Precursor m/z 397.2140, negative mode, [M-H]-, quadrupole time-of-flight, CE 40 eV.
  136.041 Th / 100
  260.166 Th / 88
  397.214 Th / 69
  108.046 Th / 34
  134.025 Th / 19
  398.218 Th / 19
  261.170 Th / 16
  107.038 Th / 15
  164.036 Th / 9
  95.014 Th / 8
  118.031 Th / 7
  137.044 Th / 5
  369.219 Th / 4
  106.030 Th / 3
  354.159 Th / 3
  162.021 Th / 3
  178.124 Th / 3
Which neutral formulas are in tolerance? C23H36ClFS (+0.6 ppm), C23H30N2O4 (+1.8 ppm), C17H31N6O3P (+4.4 ppm); 66 CHNOPSFCl formulas within 10 ppm. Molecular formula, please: C23H30N2O4. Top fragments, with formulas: 369.219 C22H29N2O3-; 260.166 C16H22NO2-; 164.036 C8H6NO3-; 136.041 C7H6NO2-; 134.025 C7H4NO2-; 118.031 C7H4NO-; 108.046 C6H6NO-; 107.038 C6H5NO-. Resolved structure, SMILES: CC(C)C(NC(=O)C12CC3CC(CC(C3)C1)C2)C(=O)Nc1ccc2c(c1)OCO2.
